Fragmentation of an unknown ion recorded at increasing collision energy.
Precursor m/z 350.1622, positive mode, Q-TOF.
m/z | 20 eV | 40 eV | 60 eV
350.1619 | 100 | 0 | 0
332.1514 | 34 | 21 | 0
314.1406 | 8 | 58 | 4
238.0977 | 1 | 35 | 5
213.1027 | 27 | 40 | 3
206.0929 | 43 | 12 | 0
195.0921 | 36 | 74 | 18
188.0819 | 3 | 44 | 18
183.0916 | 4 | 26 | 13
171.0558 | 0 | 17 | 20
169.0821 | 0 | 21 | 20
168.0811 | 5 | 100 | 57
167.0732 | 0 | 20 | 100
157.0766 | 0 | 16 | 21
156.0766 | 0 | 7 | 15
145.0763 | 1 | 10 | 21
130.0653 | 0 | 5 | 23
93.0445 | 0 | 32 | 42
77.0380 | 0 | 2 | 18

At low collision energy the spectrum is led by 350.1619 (C19H20N5O2+); at high energy, 167.0732 (C12H9N+) takes over.
1. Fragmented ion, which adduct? [M+H]+
2. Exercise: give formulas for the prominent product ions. 332.1514 C19H18N5O+, 314.1406 C19H16N5+, 238.0977 C14H12N3O+, 213.1027 C13H13N2O+, 206.0929 C10H12N3O2+, 195.0921 C13H11N2+, 188.0819 C10H10N3O+, 183.0916 C12H11N2+
3. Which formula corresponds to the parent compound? C19H19N5O2
4. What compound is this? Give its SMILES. Cc1cc(C(=O)NC2CCOC2c2ccnn2-c2ccccc2)ncn1
5. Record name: rac-6-methyl-N-[(2R,3R)-2-(1-phenyl-1H-pyrazol-5-yl)oxolan-3-yl]pyrimidine-4-carboxamide
